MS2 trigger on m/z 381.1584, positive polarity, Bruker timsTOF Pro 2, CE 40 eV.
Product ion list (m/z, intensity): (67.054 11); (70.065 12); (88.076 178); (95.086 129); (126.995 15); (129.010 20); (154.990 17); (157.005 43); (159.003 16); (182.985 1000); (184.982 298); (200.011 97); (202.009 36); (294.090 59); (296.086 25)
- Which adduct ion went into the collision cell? [M+H]+
- Neutral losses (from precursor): C4H9NO (morpholine) to 294.090
- Candidate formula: C19H25ClN2O4
- SMILES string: c1c(C(=O)NCC2(N3CCOCC3)CCCCC2)cc(Cl)c2c1OCO2
